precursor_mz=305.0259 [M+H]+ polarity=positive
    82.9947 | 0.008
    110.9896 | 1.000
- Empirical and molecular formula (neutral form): C13H9ClN4OS
- Exercise: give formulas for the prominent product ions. 110.9896 C5H3OS+
- Present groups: benzene ring; thiophene; aryl chloride
- 2D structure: O=C(c1cccs1)n1nc(-c2ccc(Cl)cc2)nc1N
- MS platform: Orbitrap ID-X
- Collision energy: 60% (normalized)
